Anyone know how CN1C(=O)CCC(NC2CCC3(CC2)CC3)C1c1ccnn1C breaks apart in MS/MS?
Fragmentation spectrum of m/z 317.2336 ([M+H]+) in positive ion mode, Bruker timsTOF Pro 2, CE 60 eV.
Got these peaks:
# m/z (Th)	abundance	label
95.0610	1.00	C5H7N2+
150.1032	0.39	C8H12N3+
109.0767	0.33	C6H9N2+
79.0548	0.29	C6H7+
133.0766	0.26	C8H9N2+
81.0708	0.24	C6H9+
136.0875	0.16	C7H10N3+
138.1032	0.15	C7H12N3+
97.0769	0.15	C5H9N2+
124.0881	0.15	C6H10N3+
119.0608	0.13	C7H7N2+
134.0750	0.13	C9H10O+
77.0392	0.13	C6H5+
91.0550	0.12	C7H7+
92.0519	0.12
121.0766	0.11	C7H9N2+
